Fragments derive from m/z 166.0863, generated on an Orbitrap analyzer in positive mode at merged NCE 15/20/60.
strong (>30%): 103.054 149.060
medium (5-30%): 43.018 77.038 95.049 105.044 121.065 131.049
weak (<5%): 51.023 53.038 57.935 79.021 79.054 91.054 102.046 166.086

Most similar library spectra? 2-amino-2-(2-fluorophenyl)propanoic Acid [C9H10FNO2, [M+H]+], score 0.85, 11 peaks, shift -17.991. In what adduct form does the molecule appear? [M+H]+. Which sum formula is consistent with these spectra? C9H11NO2. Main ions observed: 149.060 C9H9O2+, 103.054 C8H7+, 43.018 C2H3O+. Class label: Organic acids and derivatives > Carboxylic acids and derivatives. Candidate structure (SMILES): CC(N)(C(=O)O)c1ccccc1.
